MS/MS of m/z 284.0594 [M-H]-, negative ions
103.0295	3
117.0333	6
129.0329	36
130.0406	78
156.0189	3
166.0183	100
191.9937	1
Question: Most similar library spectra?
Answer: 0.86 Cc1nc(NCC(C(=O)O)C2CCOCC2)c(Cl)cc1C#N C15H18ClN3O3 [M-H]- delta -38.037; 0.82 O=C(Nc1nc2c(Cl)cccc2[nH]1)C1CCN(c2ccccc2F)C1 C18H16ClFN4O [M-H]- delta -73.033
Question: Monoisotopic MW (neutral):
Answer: 285.0669
Question: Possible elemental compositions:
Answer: C15H12ClN3O (-0.7 ppm), C10H9F2N5O3 (-2.3 ppm), C16H7N5O (+5.7 ppm), C16H15NS2 (+7.3 ppm); 32 CHNOPSFCl formulas within 10 ppm
Question: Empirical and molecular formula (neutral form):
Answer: C15H12ClN3O
Question: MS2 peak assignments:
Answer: 166.0183 C7H5ClN3-; 130.0406 C7H4N3-; 117.0333 C8H5O-
Question: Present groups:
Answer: amide; benzene ring; imidazole; aryl chloride
Question: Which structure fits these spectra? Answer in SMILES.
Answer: O=C(Cc1ccccc1)Nc1nc2c(Cl)cccc2[nH]1
Question: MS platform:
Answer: Bruker timsTOF Pro 2
Question: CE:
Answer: 60 eV
Question: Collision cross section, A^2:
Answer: 163.5
